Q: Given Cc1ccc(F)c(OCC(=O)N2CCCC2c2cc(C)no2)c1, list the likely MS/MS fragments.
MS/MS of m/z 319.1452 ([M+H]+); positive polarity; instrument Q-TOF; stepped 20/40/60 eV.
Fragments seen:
319.1457:100[C17H20FN2O3+] 208.1139:6[C12H15FNO+] 165.1028:7 139.0558:17[C8H8FO+] 136.0764:49 125.0840:17[C7H11NO+] 124.0763:16 111.0627:7[C7H8F+] 109.0454:13[C7H6F+] 97.0525:9[C5H7NO+] 96.0444:8[C5H6NO+] 83.0736:6[C5H9N+]
CCS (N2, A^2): 174.8
